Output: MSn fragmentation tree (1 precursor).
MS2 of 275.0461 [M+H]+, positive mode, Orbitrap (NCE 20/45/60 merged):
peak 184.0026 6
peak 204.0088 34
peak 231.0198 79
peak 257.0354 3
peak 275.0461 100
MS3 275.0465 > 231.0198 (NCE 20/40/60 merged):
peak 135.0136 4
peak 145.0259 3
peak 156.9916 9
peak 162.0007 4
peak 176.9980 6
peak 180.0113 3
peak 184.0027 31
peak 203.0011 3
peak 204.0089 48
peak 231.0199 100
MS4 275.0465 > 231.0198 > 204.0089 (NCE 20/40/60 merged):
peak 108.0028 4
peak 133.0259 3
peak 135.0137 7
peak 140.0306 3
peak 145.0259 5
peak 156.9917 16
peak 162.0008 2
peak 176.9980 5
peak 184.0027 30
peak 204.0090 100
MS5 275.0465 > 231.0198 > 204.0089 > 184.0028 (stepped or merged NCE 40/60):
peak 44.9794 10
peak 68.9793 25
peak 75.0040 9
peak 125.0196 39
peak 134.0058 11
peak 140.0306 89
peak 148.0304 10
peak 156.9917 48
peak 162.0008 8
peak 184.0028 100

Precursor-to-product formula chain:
C11H10F3N2OS+ -(C2H4O)-> C9H6F3N2S+ -(CHN)-> C8H5F3NS+ -(FH)-> C8H4F2NS+
formula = C11H9F3N2OS
smiles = OC1CN(c2nc3cc(C(F)(F)F)ccc3s2)C1
